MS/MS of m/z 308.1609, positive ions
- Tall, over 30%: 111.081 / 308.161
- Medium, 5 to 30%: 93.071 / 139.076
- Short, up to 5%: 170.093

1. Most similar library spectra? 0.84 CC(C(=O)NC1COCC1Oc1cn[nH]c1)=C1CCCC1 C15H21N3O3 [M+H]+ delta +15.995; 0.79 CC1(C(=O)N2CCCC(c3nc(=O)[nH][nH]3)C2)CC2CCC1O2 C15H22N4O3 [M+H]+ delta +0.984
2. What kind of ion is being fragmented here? [M+H]+
3. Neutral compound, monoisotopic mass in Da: 307.1532
4. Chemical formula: C15H21N3O4
5. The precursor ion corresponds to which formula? C15H22N3O4+
6. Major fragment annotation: 170.093 C7H12N3O2+; 139.076 C8H11O2+; 111.081 C7H11O+; 93.071 C7H9+
7. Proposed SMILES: CC1(C(=O)N2CCC(c3n[nH]c(=O)o3)CC2)CC2CCC1O2
8. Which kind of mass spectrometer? Bruker timsTOF Pro 2
9. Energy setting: 20 eV
10. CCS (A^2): 172.9
